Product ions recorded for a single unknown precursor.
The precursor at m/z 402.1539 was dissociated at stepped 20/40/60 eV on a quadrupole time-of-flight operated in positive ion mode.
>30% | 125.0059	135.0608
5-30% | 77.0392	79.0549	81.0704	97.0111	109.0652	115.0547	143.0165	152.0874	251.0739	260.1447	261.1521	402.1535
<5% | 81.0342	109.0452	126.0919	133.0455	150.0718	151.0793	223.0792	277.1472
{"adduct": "[M+H]+", "precursor_ion": "C22H25FNO3S+", "fragments": "260.1447 C16H19FNO+; 152.0874 C9H11FN+; 143.0165 C6H7O2S+; 135.0608 C9H8F+; 125.0059 C6H5OS+; 109.0652 C7H9O+; 97.0111 C5H5S+; 81.0704 C6H9+", "formula": "C22H24FNO3S", "smiles": "O=C(NC1CC1c1cccc(F)c1)C1(S(=O)(=O)c2ccccc2)CCCCC1", "name": "1-(benzenesulfonyl)-N-[(1R,2S)-2-(3-fluorophenyl)cyclopropyl]cyclohexane-1-carboxamide"}
